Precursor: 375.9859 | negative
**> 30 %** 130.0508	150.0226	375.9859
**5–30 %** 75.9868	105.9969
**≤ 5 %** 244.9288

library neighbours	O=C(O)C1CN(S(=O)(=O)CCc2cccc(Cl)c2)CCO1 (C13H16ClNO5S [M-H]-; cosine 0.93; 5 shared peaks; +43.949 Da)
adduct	[M-H]-
formula	C13H16BrNO5S
precursor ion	C13H15BrNO5S-
groups	carboxylic acid, sulfonamide, benzene ring, morpholine, aryl bromide
smiles	O=C(O)C1CN(S(=O)(=O)CCc2ccccc2Br)CCO1
instrument	Bruker timsTOF Pro 2
collision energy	stepped 20/40/60 eV
ccs	170.4
